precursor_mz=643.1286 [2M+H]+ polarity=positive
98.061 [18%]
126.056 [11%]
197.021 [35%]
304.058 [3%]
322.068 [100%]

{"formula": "C14H15N3O2S2", "smiles": "Cc1ccc(-c2csc(NC(=O)CN3CCCC3=O)n2)s1", "instrument": "Bruker timsTOF Pro 2", "collision_energy": "stepped 20/40/60 eV", "ccs": "231.9"}
